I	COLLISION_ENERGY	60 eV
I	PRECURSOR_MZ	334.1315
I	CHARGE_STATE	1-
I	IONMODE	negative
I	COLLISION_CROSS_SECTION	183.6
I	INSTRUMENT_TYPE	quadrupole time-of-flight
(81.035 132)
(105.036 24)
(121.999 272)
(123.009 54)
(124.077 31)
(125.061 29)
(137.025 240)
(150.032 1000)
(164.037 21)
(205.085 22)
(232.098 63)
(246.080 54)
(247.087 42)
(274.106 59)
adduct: [M-H]-
neutral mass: 335.1369
candidate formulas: C9H19FN9O2P (+1.3 ppm), C14H26Cl2F3N (-2.0 ppm), C17H21NO6 (+5.6 ppm); 49 CHNOPSFCl formulas within 10 ppm
formula: C17H21NO6
smiles: COc1cc(C(=O)NC2CCC(C(=O)O)CC2)cc2c1OCCO2
name: 4-(8-methoxy-2,3-dihydro-1,4-benzodioxine-6-amido)cyclohexane-1-carboxylic acid
